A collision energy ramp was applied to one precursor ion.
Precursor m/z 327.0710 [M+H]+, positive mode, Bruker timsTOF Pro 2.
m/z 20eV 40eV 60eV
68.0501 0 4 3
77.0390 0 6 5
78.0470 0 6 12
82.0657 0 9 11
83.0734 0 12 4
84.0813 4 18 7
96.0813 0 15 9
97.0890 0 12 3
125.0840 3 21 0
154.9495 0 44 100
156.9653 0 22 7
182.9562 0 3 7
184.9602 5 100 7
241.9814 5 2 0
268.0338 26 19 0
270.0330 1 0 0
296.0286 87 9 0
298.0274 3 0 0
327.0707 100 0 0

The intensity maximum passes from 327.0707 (C14H20BrN2O2+) at low energy to 154.9495 (C6H4Br+) at high energy.
1. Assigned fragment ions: 296.0286 C13H15BrNO2+, 268.0338 C12H15BrNO+, 184.9602 C7H6BrO+, 156.9653 C6H6Br+, 154.9495 C6H4Br+, 125.0840 C7H11NO+, 97.0890 C6H11N+, 96.0813 C6H10N+
2. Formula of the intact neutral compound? C14H19BrN2O2
3. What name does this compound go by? 2-(3-bromophenoxy)-1-[3-(methylamino)piperidin-1-yl]ethan-1-one
4. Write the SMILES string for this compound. CNC1CCCN(C(=O)COc2cccc(Br)c2)C1
